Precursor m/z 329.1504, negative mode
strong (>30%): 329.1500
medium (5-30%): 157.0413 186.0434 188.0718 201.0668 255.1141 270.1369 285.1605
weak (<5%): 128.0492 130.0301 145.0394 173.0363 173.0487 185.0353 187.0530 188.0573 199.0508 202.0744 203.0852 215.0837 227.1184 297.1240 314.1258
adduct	[M-H]-
neutral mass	330.1580
formula	C18H22N2O4
fragments	285.1605 C17H21N2O2-; 201.0668 C11H9N2O2-; 157.0413 C9H5N2O-
neutral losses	CO2 (carbon dioxide) to 285.1605
rdbe	9
smiles	COc1cc2nccc(N3CCCC(CC(=O)O)C3)c2cc1OC
instrument	Bruker timsTOF Pro 2
collision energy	stepped 20/40/60 eV
ccs	192.0
